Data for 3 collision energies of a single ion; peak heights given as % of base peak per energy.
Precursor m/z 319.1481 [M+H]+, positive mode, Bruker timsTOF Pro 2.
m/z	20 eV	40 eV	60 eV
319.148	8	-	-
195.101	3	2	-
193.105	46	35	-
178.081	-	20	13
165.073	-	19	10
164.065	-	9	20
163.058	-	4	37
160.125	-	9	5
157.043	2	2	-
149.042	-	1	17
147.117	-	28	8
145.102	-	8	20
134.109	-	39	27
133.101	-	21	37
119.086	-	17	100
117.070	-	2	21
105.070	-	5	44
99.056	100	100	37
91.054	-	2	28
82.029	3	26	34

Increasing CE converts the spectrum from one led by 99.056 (C4H7N2O+) to one led by 119.086 (C9H11+).
Peak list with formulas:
193.105 C12H17S+, 178.081 C11H14S+, 165.073 C10H13S+, 164.065 C10H12S+, 163.058 C10H11S+, 149.042 C9H9S+, 134.109 C10H14+, 133.101 C10H13+
Formula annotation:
C17H22N2O2S
Connectivity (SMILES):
Cc1cc(NC(=O)C(C)Sc2c(C)c(C)cc(C)c2C)on1
